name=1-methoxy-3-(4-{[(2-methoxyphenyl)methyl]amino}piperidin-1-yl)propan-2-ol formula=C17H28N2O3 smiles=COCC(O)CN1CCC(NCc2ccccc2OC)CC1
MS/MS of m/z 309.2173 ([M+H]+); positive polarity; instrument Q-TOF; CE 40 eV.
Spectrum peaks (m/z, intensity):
abundant: 91.055 / 98.097 / 121.065
less abundant: 70.065 / 93.070 / 172.134
low abundance: 84.081 / 96.082 / 127.099
